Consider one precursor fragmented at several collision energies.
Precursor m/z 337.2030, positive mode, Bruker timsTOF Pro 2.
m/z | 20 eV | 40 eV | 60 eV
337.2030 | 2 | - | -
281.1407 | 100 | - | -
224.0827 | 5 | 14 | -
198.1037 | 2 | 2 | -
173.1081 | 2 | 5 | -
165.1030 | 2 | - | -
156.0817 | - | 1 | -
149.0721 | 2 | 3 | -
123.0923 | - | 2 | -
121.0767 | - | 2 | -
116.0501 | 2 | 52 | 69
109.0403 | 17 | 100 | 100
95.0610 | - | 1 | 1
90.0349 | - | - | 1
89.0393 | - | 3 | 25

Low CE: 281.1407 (C16H17N4O+) most intense. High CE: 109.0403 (C5H5N2O+) most intense.
Adduct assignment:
[M+H]+
Elemental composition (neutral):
C20H24N4O
What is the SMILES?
C=CCN(Cc1cccc(C#N)c1)C(=O)c1cc(C)n(C(C)(C)C)n1
